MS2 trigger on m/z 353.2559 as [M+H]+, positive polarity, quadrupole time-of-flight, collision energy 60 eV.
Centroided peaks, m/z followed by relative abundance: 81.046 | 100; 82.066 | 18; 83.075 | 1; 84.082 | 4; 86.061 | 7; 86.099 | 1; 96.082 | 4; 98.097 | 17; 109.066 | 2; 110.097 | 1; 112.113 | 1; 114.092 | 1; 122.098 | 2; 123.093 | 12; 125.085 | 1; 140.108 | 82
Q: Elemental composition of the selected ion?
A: C18H33N4O3+
Q: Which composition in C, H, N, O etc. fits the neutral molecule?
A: C18H32N4O3
Q: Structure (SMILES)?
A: CC(C)n1ccnc1CN1CC(COCC(=O)N(C)C)OC(C)(C)C1
